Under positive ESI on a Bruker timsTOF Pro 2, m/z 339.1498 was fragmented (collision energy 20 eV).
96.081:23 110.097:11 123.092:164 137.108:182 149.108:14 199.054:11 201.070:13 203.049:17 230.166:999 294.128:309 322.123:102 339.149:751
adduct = [M+H]+
formula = C15H22N4O3S
neutral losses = H3N (ammonia) to 322.123, CH3NO (formamide (or NH3 + CO)) to 294.128
groups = amide, sulfonamide, piperidine, pyrazole
smiles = Cn1nc2c(c1S(=O)(=O)N1CCCC3CC31C(N)=O)CCCC2
